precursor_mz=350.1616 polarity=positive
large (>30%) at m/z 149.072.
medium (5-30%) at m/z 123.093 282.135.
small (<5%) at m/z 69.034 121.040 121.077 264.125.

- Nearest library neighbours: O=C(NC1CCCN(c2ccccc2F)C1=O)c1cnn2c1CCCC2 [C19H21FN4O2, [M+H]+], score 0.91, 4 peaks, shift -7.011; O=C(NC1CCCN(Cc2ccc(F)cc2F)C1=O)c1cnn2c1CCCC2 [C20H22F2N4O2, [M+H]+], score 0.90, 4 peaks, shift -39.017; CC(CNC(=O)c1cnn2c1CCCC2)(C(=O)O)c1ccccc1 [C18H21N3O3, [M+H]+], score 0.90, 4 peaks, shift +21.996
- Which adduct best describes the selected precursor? [M+H]+
- What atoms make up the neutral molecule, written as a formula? C19H19N5O2
- Elemental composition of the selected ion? C19H20N5O2+
- What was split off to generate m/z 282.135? C4H4O
- Annotation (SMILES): O=C(Nc1cccc(-c2noc(C3CC3)n2)c1)c1cnn2c1CCCC2
- Which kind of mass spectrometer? Bruker timsTOF Pro 2
- Collision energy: 40 eV
- Collision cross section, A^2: 193.7
